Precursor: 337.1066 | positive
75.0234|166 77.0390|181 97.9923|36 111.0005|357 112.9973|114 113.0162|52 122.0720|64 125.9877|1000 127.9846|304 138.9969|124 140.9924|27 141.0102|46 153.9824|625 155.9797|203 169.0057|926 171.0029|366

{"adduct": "[M+H]+", "neutral_mass": "336.0989", "formula": "C15H17ClN4O3", "precursor_ion": "C15H18ClN4O3+", "smiles": "COc1cccc(Cl)c1C(=O)NCC1CCOC1c1ncn[nH]1", "instrument": "Bruker timsTOF Pro 2", "collision_energy": "60 eV", "ccs": "174.5"}
